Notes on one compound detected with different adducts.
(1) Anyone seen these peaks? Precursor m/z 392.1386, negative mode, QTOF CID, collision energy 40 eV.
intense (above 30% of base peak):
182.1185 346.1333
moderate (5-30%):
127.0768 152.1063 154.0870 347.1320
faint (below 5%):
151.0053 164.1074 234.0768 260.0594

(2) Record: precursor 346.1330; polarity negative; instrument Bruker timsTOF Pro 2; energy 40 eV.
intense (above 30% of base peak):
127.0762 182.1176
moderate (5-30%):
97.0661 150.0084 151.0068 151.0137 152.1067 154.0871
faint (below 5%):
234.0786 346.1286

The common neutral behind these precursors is 347.1404 from 392.1386 as [M+HCOO]-; 347.1403 from 346.1330 as [M-H]-.
What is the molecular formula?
C18H22ClN3O2
Label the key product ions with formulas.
from the [M-H]- precursor, 182.1176 C10H16NO2-, 152.1067 C9H14NO-, 151.0068 C7H4ClN2-, 127.0762 C7H11O2-, 97.0661 C6H9O-
Annotation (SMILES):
O=C(NC1CCN(c2ccc(C#N)c(Cl)c2)CC1)C1CCOCC1
